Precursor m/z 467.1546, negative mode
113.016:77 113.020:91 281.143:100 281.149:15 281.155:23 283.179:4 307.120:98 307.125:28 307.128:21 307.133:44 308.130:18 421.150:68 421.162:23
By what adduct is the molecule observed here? [M+HCOO]-
Formula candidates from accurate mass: C12H23ClF4N8O2 (-1.1 ppm), C18H26N6O2S2 (+1.3 ppm), C11H27FN6O8S (-7.4 ppm), C19H16F2N10 (+8.6 ppm); 190 CHNOPSFCl formulas within 10 ppm
Neutral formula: C18H26N6O2S2
Annotate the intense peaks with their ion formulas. 421.150 C18H25N6O2S2-, 307.125 C14H19N4O2S-, 281.143 C13H21N4OS-, 113.016 C4H5N2S-
Top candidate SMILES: Cc1csc(NC(=O)NCC2CCCC(CNC(=O)Nc3nc(C)cs3)C2)n1
Instrument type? Bruker timsTOF Pro 2
Which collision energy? 20/40/60 eV combined
CCS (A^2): 219.1
